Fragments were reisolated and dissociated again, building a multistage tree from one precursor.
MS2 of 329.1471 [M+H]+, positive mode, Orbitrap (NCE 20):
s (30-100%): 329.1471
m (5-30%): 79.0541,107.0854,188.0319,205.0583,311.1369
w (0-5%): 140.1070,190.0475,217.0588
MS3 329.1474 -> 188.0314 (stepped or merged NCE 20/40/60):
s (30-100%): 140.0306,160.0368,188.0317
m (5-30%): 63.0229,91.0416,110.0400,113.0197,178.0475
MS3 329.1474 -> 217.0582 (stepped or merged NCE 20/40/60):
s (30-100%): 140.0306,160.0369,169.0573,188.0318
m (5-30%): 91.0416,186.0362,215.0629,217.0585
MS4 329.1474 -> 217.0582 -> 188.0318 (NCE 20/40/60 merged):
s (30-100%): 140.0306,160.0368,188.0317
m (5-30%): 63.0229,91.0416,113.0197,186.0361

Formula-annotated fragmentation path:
C16H20F3N2O2+ -(C8H15NO)-> C8H5F3NO+
C16H20F3N2O2+ -(C7H12O)-> C9H8F3N2O+ -(CH3N)-> C8H5F3NO+
Question: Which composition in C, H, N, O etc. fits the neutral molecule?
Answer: C16H19F3N2O2
Question: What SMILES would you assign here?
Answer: Cc1nc(C(F)(F)F)ccc1C(=O)N1CCC(O)C12CCCC2
